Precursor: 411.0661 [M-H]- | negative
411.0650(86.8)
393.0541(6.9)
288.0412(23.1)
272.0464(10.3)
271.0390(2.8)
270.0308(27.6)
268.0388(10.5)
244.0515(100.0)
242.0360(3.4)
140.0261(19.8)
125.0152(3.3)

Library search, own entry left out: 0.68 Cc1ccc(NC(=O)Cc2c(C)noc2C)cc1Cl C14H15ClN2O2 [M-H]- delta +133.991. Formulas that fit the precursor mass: C18H10F2N6O4 (+0.5 ppm), C11H16F4N2O10 (-1.8 ppm), C16H23F2O4PS2 (-2.3 ppm), C22H18Cl2N2O2 (-2.8 ppm), C21H9FN6O3 (+3.3 ppm); 130 CHNOPSFCl formulas within 5 ppm. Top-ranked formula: C22H18Cl2N2O2. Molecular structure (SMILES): O=C(NCc1ccc(Cl)cc1)c1ccccc1C(=O)NCc1ccc(Cl)cc1. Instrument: Orbitrap ID-X. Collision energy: 20% (normalized).
